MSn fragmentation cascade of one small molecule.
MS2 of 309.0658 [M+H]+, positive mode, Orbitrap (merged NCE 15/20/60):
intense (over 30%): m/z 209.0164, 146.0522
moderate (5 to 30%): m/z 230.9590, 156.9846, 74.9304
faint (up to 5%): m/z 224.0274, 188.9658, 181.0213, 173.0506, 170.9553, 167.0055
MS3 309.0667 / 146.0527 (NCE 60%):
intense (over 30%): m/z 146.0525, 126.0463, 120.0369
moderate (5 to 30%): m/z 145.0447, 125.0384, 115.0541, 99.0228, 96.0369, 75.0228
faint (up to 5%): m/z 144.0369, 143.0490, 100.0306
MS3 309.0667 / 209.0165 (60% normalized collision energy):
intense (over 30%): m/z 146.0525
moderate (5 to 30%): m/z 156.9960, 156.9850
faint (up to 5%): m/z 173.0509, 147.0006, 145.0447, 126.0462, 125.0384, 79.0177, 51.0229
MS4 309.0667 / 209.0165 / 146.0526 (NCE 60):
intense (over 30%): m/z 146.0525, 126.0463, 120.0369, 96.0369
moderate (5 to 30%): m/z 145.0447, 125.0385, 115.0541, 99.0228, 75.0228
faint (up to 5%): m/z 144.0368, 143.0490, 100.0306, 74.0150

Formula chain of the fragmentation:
C12H11ClFN6O+, minus C2H4ClN6O gives C10H7F+
C12H11ClFN6O+, minus CH4N6 gives C11H7ClFO+, minus CClO gives C10H7F+
- What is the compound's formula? C12H10ClFN6O
- Report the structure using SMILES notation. Nc1nnnn1NCc1ccc(-c2ccc(F)c(Cl)c2)o1
